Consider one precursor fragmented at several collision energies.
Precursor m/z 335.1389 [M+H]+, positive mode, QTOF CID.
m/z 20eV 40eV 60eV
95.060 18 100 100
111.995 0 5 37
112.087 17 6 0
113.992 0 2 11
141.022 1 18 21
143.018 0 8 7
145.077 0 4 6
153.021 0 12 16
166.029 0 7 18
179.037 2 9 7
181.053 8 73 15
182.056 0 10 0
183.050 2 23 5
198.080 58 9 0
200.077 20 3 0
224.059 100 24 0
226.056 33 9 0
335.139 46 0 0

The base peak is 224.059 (C10H11ClN3O+) when the collision energy is low and 95.060 (C5H7N2+) when it is high.
fragments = 224.059 C10H11ClN3O+; 198.080 C9H13ClN3+; 181.053 C9H10ClN2+; 153.021 C7H6ClN2+; 141.022 C6H6ClN2+; 112.087 C5H10N3+; 111.995 C5H3ClN+; 95.060 C5H7N2+
formula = C15H19ClN6O
smiles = c1cnn(C)c1CNC(=O)NC1CCN(c2ncccc2Cl)C1
